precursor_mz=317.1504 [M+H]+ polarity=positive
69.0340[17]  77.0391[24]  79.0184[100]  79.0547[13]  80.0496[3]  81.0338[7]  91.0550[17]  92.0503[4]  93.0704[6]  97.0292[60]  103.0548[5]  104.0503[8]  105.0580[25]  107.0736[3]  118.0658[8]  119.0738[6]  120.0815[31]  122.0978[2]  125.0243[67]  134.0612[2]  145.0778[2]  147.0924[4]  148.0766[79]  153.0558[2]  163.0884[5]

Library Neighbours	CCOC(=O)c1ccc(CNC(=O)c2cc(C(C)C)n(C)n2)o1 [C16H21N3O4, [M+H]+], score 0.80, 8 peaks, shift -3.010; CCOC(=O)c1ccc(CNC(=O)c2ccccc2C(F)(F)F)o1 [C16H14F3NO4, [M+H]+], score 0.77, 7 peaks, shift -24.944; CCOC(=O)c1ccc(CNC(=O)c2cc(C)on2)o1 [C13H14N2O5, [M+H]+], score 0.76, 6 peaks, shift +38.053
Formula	C17H20N2O4
Precursor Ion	C17H21N2O4+
Rdbe	9
Smiles	O(CC)C(=O)c1ccc(CNC(=O)c2ccc(N(C)C)cc2)o1
Instrument	Bruker timsTOF Pro 2
Collision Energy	60 eV
Ccs	181.4
